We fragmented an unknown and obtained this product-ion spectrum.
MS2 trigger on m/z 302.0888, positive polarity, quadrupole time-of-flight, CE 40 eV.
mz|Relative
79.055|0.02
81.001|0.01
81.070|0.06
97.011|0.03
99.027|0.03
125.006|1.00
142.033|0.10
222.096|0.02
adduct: [M+H]+
formula: C13H19NO3S2
smiles: C1(S(C)(=O)=O)CCCC(NC(=O)c2sccc2C)C1
